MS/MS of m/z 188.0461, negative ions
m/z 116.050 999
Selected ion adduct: [M-H]-
Neutral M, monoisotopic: 189.0538
Provide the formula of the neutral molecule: C9H7N3O2
Report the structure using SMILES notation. OC(=O)c1ccccc1-n1ccnn1
Name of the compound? 2-(1H-1,2,3-TRIAZOL-1-YL)BENZOIC ACID
Instrument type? Orbitrap ID-X
Which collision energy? NCE 20
